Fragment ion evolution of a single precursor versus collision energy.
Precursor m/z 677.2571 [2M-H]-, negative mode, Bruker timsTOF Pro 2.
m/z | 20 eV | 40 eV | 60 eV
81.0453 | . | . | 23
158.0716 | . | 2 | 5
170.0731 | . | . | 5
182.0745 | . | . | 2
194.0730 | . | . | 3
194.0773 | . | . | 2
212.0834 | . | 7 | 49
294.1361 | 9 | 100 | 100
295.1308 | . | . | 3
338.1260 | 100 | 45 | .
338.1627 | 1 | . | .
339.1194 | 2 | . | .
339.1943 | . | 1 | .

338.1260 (C17H16N5O3-) dominates at low energy and 294.1361 (C16H16N5O-) at high energy.
FRAGMENTS	338.1260 C17H16N5O3-, 294.1361 C16H16N5O-, 212.0834 C12H10N3O-, 81.0453 C4H5N2-
FORMULA	C17H17N5O3
SMILES	c1ccc(-n2ccc(C(=O)O)n2)cc1NC(=O)CCn1cc(C)cn1
